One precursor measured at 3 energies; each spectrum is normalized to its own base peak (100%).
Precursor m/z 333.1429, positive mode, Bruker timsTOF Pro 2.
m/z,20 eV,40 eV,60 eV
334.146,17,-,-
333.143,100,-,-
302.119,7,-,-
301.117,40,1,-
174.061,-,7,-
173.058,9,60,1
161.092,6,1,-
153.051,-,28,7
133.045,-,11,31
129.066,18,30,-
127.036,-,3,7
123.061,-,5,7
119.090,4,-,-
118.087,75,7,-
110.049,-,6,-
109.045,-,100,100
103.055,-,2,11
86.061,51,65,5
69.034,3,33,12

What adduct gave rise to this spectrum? [M+H]+. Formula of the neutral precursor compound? C15H19F3N2O3. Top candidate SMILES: COC1COCC1NC(=O)NC(C)(c1ccccc1)C(F)(F)F.
